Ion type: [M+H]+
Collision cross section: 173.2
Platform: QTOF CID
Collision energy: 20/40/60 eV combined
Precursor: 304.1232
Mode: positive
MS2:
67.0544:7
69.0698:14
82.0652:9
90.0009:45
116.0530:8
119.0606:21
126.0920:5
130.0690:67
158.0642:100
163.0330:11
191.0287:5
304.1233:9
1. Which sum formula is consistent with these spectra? C14H17N5OS
2. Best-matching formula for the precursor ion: C14H18N5OS+
3. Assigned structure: C1CCCC1NC(=O)CSc1nnnn1-c1ccccc1
